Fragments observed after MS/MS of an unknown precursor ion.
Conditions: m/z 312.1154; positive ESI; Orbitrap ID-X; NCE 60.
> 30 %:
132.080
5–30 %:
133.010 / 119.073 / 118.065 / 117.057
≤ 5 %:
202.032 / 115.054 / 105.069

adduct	[M+H]+
formula	C17H17N3OS
smiles	Cc1sc(NC(=O)CN2CCc3ccccc32)c(C#N)c1C
